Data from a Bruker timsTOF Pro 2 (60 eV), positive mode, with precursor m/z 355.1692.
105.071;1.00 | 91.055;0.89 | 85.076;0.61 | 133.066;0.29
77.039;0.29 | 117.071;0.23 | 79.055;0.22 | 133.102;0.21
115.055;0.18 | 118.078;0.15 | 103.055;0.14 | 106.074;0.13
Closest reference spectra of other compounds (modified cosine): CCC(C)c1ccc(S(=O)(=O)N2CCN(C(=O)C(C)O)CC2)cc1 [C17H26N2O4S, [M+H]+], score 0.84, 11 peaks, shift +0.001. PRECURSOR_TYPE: [M+H]+. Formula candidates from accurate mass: C17H26N2O4S (+1.7 ppm), C16H28ClFO5 (+2.8 ppm), C14H25ClF2N4O2 (-4.2 ppm); 62 CHNOPSFCl formulas within 10 ppm. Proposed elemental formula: C17H26N2O4S. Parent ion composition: C17H27N2O4S+. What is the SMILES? COc1ccc(C(C)(C)C)cc1S(=O)(=O)N1CCN(C(C)=O)CC1.
